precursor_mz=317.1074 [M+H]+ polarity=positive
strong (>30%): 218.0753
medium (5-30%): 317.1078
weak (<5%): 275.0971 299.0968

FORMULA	C15H16N4O2S
FRAGMENTS	218.0753 C11H12N3S+
SMILES	CC(=O)NCC(=O)Nc1nnc(C2(c3ccccc3)CC2)s1
INSTRUMENT	Bruker timsTOF Pro 2
COLLISION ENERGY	20 eV
CCS	173.3
